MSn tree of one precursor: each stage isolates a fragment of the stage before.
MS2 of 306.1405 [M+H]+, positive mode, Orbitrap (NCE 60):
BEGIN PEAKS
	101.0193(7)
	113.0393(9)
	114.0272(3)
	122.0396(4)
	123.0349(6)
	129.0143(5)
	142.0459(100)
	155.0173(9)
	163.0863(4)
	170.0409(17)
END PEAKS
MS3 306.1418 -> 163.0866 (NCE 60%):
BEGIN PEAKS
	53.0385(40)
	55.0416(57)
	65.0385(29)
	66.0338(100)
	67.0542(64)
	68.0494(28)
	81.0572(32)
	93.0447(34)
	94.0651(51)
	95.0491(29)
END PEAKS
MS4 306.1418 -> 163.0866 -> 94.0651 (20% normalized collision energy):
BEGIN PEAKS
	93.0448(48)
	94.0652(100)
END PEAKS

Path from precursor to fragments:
C16H18F2N3O+ -(C7H7F2N)-> C9H11N2O+
Based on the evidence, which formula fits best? C16H17F2N3O
Write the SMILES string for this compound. CN(C(=O)c1c2c(nn1C)CCCC2)c1cc(F)ccc1F
